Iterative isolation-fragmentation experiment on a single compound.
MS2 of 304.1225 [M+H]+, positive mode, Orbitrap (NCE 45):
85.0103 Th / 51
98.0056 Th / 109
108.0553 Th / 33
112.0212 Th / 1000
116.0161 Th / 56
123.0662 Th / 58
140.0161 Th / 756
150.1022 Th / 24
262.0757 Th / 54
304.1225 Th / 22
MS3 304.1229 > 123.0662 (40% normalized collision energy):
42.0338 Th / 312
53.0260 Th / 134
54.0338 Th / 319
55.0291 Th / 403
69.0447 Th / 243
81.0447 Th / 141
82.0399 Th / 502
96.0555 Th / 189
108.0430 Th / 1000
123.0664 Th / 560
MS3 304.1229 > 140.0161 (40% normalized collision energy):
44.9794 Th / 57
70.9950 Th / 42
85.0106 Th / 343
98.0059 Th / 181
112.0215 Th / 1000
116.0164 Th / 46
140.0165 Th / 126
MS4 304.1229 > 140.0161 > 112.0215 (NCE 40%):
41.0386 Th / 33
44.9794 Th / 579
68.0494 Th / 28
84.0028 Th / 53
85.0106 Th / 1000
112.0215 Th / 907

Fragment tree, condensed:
C14H18N5OS+ -(C9H11NOS)-> C5H7N4+
formula: C14H17N5OS
smiles: CC(C)c1nn(C)cc1-c1noc(CCc2cscn2)n1
